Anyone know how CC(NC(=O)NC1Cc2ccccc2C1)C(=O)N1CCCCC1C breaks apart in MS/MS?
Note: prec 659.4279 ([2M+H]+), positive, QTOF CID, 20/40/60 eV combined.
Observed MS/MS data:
strong (>30%): 171.1497 330.2188 100.1132
medium (5-30%): 197.1289 231.1153
weak (<5%): 115.0506
